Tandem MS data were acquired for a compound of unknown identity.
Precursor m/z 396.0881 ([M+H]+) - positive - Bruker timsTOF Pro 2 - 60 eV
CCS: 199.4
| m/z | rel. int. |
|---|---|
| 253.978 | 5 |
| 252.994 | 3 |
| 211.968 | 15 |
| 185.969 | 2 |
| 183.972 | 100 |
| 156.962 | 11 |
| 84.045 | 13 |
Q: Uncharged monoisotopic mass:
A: 395.0803
Q: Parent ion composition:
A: C18H20Cl2N3O3+
Q: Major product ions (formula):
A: 253.978 C11H6Cl2NO2+, 252.994 C11H7Cl2N2O+, 211.968 C9H4Cl2NO+, 183.972 C8H4Cl2N+, 84.045 C4H6NO+
Q: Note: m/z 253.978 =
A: C11H6Cl2NO2+
Q: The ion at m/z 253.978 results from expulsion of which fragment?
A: C7H14N2O
Q: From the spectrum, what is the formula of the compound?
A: C18H19Cl2N3O3
Q: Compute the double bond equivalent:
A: 10
Q: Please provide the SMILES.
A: Cc1oc(-c2ccc(Cl)c(Cl)c2)nc1C(=O)NC1CCN(C(C)C)C1=O
Q: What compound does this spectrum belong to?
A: 2-(3,4-dichlorophenyl)-5-methyl-N-[2-oxo-1-(propan-2-yl)pyrrolidin-3-yl]-1,3-oxazole-4-carboxamide
